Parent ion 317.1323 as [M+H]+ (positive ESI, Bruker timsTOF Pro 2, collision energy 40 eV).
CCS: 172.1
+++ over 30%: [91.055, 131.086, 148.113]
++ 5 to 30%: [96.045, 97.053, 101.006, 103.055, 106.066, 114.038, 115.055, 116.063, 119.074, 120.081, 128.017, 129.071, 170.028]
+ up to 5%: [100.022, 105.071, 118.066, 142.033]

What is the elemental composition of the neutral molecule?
C17H20N2O2S
Deduced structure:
C(NC(=O)CSCc1cc(C)no1)C1(c2ccccc2)CC1
